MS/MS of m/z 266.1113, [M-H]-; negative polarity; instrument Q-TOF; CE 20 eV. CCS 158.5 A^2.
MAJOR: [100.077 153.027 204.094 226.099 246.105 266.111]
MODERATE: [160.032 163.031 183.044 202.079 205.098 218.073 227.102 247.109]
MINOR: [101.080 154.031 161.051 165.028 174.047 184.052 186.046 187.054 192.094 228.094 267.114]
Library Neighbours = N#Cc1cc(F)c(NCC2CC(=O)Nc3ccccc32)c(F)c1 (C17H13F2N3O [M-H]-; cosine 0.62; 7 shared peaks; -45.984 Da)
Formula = C13H15F2N3O
Fragments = 246.105 C13H13FN3O-, 226.099 C13H12N3O-, 218.073 C11H9FN3O-, 204.094 C11H11FN3-, 202.079 C11H9FN3-, 183.044 C10H5N3O-, 153.027 C7H3F2N2-, 100.077 C5H10NO-
Rdbe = 7
Smiles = CCCNC(=O)CCNc1c(F)cc(C#N)cc1F
